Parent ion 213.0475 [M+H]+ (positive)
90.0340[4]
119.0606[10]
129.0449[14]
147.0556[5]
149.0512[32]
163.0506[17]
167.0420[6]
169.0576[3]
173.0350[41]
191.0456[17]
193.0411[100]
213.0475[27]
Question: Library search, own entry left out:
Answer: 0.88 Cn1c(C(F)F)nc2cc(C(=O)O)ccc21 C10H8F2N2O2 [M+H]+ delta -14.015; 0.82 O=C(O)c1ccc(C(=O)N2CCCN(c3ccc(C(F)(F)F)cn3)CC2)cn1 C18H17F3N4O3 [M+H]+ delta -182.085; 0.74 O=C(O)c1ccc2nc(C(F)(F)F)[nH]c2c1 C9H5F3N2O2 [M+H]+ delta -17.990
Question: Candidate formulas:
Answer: C10H10FO2P (-0.1 ppm), C11H10ClFO (-0.9 ppm), C9H6F2N2O2 (+2.3 ppm), C12H8N2S (-2.8 ppm), C14H9Cl (+4.5 ppm); 6 CHNOPSFCl formulas within 5 ppm
Question: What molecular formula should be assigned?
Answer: C9H6F2N2O2
Question: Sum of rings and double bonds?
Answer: 7
Question: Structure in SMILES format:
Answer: O=C(O)c1ccc2nc(C(F)F)[nH]c2c1
Question: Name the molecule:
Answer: 2-(difluoromethyl)-1H-1,3-benzodiazole-5-carboxylic acid
Question: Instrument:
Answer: Orbitrap ID-X
Question: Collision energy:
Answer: 45% (normalized)
